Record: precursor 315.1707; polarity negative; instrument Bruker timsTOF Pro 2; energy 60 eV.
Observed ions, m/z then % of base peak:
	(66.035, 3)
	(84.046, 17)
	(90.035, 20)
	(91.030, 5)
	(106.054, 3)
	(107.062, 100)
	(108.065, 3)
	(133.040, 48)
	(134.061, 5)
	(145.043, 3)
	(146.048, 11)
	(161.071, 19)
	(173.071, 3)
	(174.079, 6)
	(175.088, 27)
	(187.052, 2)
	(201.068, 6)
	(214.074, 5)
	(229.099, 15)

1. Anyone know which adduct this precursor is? [M-H]-
2. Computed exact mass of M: 316.1787
3. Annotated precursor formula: C18H23N2O3-
4. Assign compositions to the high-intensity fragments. 229.099 C13H13N2O2-, 175.088 C10H11N2O-, 161.071 C9H9N2O-, 146.048 C8H6N2O-, 133.040 C7H5N2O-, 107.062 C6H7N2-, 90.035 C6H4N-, 84.046 C4H6NO-
5. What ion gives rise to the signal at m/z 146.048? C8H6N2O-
6. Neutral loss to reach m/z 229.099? C5H10O
7. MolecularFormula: C18H24N2O3
8. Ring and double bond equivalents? 8
9. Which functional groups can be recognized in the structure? amide; benzene ring
10. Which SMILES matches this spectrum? CC(C(=O)Nc1cccc(NC(=O)C2CC2)c1)C1CCOCC1
11. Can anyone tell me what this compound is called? N-{3-[2-(oxan-4-yl)propanamido]phenyl}cyclopropanecarboxamide
